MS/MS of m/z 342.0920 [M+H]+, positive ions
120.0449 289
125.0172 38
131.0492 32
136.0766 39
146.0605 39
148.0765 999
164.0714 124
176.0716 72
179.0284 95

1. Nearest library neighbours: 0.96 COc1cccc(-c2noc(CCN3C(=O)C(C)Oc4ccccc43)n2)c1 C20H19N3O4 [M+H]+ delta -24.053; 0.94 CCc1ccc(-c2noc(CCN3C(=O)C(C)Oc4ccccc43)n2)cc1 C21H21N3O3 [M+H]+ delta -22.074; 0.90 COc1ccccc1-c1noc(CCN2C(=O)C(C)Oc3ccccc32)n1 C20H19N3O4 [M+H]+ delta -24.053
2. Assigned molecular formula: C17H15N3O3S
3. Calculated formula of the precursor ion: C17H16N3O3S+
4. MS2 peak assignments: 179.0284 C8H7N2OS+; 176.0716 C10H10NO2+; 164.0714 C9H10NO2+; 148.0765 C9H10NO+; 146.0605 C9H8NO+; 136.0766 C8H10NO+; 125.0172 C5H5N2S+; 120.0449 C7H6NO+
5. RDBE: 12
6. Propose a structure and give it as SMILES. CC1Oc2ccccc2N(CCc2nc(-c3ccsc3)no2)C1=O
7. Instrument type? Bruker timsTOF Pro 2
8. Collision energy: 40 eV
